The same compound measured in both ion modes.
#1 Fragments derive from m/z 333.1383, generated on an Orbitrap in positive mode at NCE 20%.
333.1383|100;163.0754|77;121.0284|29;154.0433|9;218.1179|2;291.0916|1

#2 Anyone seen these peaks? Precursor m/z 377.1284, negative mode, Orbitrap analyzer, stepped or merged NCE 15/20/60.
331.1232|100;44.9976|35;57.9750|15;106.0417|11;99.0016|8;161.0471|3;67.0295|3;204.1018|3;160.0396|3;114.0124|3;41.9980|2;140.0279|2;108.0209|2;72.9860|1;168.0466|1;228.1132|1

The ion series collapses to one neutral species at 332.1310 from 333.1383 as [M+H]+, 332.1302 from 377.1284 as [M+HCOO]-.
Q: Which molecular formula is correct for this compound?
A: C16H20N4O2S
Q: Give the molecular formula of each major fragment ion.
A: from the [M+H]+ precursor, 163.0754 C10H11O2+; 154.0433 C6H8N3S+; 121.0284 C7H5O2+
Q: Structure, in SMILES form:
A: Cc1nnc(N2CC(NC(=O)c3ccc(OC(C)C)cc3)C2)s1
